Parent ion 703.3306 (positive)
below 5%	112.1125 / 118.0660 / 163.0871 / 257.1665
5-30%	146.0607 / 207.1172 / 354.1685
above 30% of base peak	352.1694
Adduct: [2M+H]+
Formula: C17H25N3O3S
Smiles: CS(=O)(=O)NC1CCCCC1CNC(=O)C1CC1c1cccnc1
Instrument: Bruker timsTOF Pro 2
Collision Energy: 20/40/60 eV combined
Ccs: 245.7
